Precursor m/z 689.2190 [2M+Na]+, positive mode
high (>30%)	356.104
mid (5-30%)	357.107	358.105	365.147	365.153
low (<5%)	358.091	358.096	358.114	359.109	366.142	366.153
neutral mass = 333.1147
formula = C16H19N3O3S
fragments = 356.104 C16H19N3NaO3S+
instrument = Bruker timsTOF Pro 2
collision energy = 60 eV
ccs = 251.3
